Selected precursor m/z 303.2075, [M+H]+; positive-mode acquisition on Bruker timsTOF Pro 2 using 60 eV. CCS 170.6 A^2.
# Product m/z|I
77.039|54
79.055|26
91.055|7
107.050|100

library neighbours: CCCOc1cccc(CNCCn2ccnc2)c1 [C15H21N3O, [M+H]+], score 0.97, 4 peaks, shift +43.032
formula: C18H26N2O2
precursor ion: C18H27N2O2+
fragments: 107.050 C7H7O+; 91.055 C7H7+; 79.055 C6H7+; 77.039 C6H5+
rdbe: 7
groups: amide, tertiary amine, benzene ring, pyrrolidine
smiles: CC(C)Oc1ccccc1CN1CCCC1C(=O)NC1CC1
name: N-cyclopropyl-1-{[2-(propan-2-yloxy)phenyl]methyl}pyrrolidine-2-carboxamide
